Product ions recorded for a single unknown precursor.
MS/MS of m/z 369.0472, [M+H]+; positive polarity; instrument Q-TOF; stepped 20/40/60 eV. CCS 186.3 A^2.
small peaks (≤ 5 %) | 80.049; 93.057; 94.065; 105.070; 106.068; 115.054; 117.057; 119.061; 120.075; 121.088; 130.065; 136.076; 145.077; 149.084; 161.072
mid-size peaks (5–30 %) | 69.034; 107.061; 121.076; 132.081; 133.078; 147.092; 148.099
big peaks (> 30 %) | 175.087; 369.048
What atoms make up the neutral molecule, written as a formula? C16H14ClFN2O3S
Translate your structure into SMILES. O=C1CCCN1c1ccc(NS(=O)(=O)c2ccc(F)c(Cl)c2)cc1
